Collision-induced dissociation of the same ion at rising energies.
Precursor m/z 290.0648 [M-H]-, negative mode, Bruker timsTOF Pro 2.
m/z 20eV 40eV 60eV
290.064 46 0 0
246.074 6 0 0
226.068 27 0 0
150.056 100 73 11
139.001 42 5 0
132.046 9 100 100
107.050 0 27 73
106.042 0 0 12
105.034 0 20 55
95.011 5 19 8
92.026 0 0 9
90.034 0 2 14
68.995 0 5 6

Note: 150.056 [C8H8NO2-] is the top peak at low CE, replaced by 132.046 [C8H6NO-] once the energy is high.
1. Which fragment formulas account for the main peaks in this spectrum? 226.068 C11H10F2NO2-, 150.056 C8H8NO2-, 139.001 C4H2F3O2-, 132.046 C8H6NO-, 107.050 C7H7O-, 106.042 C7H6O-, 105.034 C7H5O-, 95.011 C3H2F3-
2. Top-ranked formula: C12H12F3NO4
3. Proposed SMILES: Cc1ccc(C(=O)NC(CC(=O)O)C(F)(F)F)c(O)c1
